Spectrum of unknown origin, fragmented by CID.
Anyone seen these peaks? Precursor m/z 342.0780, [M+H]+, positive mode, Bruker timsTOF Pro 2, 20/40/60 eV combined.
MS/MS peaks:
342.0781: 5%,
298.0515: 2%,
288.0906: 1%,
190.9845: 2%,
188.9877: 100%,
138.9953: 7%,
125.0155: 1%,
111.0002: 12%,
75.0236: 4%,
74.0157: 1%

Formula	C15H17Cl2N3O2
Groups	methoxy; secondary amine; benzene ring; pyrazole; aryl chloride
Smiles	c1(Cl)cc(OC)c(Cl)cc1CNC1CCOC1c1ccn[nH]1
